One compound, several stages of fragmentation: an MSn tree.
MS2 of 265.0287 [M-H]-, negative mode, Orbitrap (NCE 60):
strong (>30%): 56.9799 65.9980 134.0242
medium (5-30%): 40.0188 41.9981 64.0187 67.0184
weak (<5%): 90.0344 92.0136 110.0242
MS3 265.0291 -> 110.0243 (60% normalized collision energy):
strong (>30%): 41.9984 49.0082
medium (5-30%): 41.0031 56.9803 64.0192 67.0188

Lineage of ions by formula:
C11H9N2O4S- -(C6H5NO2S)-> C5H4NO2-
1. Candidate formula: C11H10N2O4S
2. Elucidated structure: O=C(O)c1csc(CCNC(=O)c2ccco2)n1
3. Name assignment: 2-{2-[(furan-2-yl)formamido]ethyl}-1,3-thiazole-4-carboxylic acid
